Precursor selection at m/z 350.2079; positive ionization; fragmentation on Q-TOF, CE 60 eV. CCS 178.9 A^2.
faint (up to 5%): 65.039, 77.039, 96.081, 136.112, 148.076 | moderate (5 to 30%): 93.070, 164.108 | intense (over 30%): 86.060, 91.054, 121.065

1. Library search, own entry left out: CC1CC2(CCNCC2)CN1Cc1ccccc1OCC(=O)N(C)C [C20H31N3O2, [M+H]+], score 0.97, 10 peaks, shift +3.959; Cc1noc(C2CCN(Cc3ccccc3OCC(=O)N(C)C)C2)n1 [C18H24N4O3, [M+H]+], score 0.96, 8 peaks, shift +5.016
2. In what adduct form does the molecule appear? [M+H]+
3. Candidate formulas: C18H33ClFNS (0.0 ppm), C18H27N3O4 (+1.3 ppm), C16H26F3N3O2 (+8.3 ppm); 28 CHNOPSFCl formulas within 10 ppm
4. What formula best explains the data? C18H27N3O4
5. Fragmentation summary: 164.108 C10H14NO+; 121.065 C8H9O+; 93.070 C7H9+; 91.054 C7H7+; 86.060 C4H8NO+
6. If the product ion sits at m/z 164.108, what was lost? C8H14N2O3
7. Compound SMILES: CN(C)C(=O)COc1ccccc1CN1CCCC(O)(CC(N)=O)C1
